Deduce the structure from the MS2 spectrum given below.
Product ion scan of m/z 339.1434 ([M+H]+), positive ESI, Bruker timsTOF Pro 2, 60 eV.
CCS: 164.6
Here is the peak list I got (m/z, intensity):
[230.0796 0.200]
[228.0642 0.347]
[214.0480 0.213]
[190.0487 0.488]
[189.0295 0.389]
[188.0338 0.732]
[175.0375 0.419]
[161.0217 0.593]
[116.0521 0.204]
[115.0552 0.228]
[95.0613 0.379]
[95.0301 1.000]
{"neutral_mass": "338.1354", "precursor_ion": "C16H18F3N4O+", "fragments": "190.0487 C8H7F3NO+; 175.0375 C8H6F3O+; 161.0217 C7H4F3O+", "formula": "C16H17F3N4O", "rdbe": "9", "groups": "secondary amine, aniline nitrogen, benzene ring, pyrrolidine, pyrimidine, trifluoromethyl", "smiles": "FC(F)(F)Oc1cccc(N2CCC(NCc3cncnc3)C2)c1"}
